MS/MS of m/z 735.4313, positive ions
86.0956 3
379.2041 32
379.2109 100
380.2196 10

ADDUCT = [2M+Na]+
FORMULA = C20H28N4O2
PRECURSOR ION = C40H56N8NaO4+
FRAGMENTS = 379.2109 C20H28N4NaO2+
GROUPS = amide, benzene ring, piperidine, imidazole
SMILES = CCNC(=O)CCCC(=O)N1CCCC(c2nc3ccc(C)cc3[nH]2)C1
INSTRUMENT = Bruker timsTOF Pro 2
COLLISION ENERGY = 40 eV
CCS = 268.9
